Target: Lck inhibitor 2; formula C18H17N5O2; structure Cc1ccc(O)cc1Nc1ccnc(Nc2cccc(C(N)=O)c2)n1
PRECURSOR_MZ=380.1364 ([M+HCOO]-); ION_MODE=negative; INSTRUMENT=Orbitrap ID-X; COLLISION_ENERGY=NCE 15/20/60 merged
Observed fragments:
mz,intensity,formula
334.1293,100,C18H16N5O2-
44.9977,57,
122.0607,49,C7H8NO-
65.0140,9,
120.0451,5,C7H6NO-
160.0510,4,
41.9981,3,CNO-
